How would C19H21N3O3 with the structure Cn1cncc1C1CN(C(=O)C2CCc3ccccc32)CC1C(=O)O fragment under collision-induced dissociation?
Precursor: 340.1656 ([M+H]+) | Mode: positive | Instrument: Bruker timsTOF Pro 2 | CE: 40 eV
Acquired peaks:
>30%: 117.0704 [C9H9+],196.1087 [C9H14N3O2+],340.1661 [C19H22N3O3+],135.0920 [C8H11N2+] | 5-30%: 153.0664 [C7H9N2O2+],122.0841 [C7H10N2+],123.0918 [C7H11N2+],152.1190 [C8H14N3+],167.0819 [C8H11N2O2+],107.0608 [C6H7N2+],179.0824 [C9H11N2O2+],178.0980 [C9H12N3O+]
